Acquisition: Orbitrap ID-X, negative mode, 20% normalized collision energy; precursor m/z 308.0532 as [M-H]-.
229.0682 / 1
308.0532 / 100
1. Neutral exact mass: 309.0606
2. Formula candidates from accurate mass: C13H15N3O2S2 (-0.3 ppm), C11H17FNO4PS (+1.6 ppm), C12H15Cl2F2N3 (-2.0 ppm), C15H10F3NO3 (-2.6 ppm), C10H13F2N3O4S (+3.2 ppm); 35 CHNOPSFCl formulas within 5 ppm
3. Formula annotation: C13H15N3O2S2
4. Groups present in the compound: sulfone, aniline nitrogen, thioether, benzene ring, pyrimidine
5. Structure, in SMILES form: c1cc(S(C)(=O)=O)ccc1Nc1nc(SC)ncc1C
6. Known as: N-(4-methanesulfonylphenyl)-5-methyl-2-(methylsulfanyl)pyrimidin-4-amine
